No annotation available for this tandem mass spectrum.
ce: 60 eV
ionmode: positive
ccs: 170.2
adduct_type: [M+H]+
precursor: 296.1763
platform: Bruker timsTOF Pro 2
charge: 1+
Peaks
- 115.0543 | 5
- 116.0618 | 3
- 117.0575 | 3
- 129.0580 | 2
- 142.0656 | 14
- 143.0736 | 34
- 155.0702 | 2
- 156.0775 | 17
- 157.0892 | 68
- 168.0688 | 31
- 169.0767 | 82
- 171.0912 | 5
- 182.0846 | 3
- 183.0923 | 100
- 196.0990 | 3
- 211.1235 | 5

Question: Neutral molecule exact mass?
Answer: 295.1685
Question: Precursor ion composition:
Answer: C18H22N3O+
Question: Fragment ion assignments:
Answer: 211.1235 C14H15N2+, 183.0923 C12H11N2+, 182.0846 C12H10N2+, 171.0912 C11H11N2+, 169.0767 C11H9N2+, 168.0688 C11H8N2+, 143.0736 C10H9N+, 142.0656 C10H8N+
Question: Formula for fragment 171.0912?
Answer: C11H11N2+
Question: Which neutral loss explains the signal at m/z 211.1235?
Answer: C4H7NO
Question: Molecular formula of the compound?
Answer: C18H21N3O
Question: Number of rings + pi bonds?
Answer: 10
Question: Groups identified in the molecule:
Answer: amide, aniline nitrogen, benzene ring, pyridine, pyrrolidine
Question: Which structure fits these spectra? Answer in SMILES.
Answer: Cc1ccc2nccc(N3CCCC3C(=O)NC3CC3)c2c1
